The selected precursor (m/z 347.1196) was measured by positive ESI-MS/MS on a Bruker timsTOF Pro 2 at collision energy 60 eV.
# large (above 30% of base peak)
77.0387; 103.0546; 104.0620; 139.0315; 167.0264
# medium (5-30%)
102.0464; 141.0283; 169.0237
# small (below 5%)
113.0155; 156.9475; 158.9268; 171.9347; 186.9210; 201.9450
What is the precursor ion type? [M+H]+. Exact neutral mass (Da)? 346.1118. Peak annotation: 167.0264 C9H8ClO+; 139.0315 C8H8Cl+; 103.0546 C8H7+. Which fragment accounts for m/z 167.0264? C9H8ClO+. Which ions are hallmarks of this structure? 77.0387 = phenyl. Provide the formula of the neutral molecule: C15H23ClN2O3S. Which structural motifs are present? amide, sulfonamide, benzene ring, aryl chloride. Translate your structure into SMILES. CCN(CCCNC(=O)c1cc(C)c(C)cc1Cl)S(C)(=O)=O. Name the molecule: 2-chloro-N-[3-(N-ethylmethanesulfonamido)propyl]-4,5-dimethylbenzamide.
